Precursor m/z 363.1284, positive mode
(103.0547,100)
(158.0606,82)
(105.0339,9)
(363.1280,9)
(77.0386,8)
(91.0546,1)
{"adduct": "[M+H]+", "neutral_mass": "362.1201", "candidate_formulas": "C19H23ClN2OS (-2.3 ppm), C20H18N4OS (+2.7 ppm), C17H24F2O2S2 (+7.0 ppm), C13H20F5N2O2P (+7.9 ppm); 106 CHNOPSFCl formulas within 10 ppm", "formula": "C20H18N4OS", "smiles": "Cc1nnc(SCc2ncc(-c3ccccc3)o2)n1Cc1ccccc1", "instrument": "Bruker timsTOF Pro 2", "collision_energy": "stepped 20/40/60 eV", "ccs": "190.4"}
